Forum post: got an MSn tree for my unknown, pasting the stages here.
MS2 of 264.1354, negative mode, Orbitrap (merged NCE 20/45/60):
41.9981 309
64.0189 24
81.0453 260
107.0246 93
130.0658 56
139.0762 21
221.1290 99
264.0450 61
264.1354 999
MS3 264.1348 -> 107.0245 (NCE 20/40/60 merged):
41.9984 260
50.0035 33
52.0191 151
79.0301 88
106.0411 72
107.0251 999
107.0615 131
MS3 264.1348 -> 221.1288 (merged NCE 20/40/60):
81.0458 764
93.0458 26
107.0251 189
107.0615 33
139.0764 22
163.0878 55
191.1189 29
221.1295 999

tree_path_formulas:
C13H18N3O3- -(C8H15NO2)-> C5H3N2O-
C13H18N3O3- -(CHNO)-> C12H17N2O2-
- Fragmented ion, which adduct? [M-H]-
- Identify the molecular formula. C13H19N3O3
- Structure, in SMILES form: c1[nH]c(C(N)=O)cc1NC(=O)C1CCOC(CC)C1
- Structure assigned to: 4-(2-ethyloxane-4-amido)-1H-pyrrole-2-carboxamide
